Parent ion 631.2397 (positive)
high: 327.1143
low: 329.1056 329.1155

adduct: [2M+Na]+
formula: C16H20N2O2S
instrument: Bruker timsTOF Pro 2
collision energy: stepped 20/40/60 eV
ccs: 253.2
